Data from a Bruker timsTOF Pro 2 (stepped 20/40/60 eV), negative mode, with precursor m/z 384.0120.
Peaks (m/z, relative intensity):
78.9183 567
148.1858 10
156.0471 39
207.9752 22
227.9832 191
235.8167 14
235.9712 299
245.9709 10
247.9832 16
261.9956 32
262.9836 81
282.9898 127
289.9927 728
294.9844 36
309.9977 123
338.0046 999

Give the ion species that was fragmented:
[M+HCOO]-
Name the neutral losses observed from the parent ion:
CH2O2 (formic acid from the adduct) to 338.0046
Neutral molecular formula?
C12H11BrFN5O
In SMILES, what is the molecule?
O=C(Cn1cnnn1)N1CCc2cc(Br)cc(F)c2C1
